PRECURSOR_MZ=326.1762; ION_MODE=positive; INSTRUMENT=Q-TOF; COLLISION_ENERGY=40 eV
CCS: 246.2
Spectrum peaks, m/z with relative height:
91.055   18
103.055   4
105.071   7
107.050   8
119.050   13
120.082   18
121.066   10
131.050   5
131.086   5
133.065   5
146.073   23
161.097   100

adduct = [M+H]+
formula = C20H23NO3
smiles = C(=O)(O)C(Cc1ccccc1)NC1CCc2c(cccc2OC)C1
